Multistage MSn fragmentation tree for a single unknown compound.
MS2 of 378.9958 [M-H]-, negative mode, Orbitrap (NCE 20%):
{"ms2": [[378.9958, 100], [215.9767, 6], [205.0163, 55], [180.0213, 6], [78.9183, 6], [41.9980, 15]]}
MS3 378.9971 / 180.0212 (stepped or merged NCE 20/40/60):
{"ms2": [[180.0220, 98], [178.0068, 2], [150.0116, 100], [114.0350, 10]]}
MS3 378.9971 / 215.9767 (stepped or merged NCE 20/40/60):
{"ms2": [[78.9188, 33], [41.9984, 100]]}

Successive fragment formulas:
C15H13BrClN4O-, minus C9H6ClN gives C6H7BrN3O-
Anyone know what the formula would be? C15H14BrClN4O. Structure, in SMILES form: Cc1c(Br)c(C(=O)NCc2cc3cc(Cl)ccc3[nH]2)nn1C.
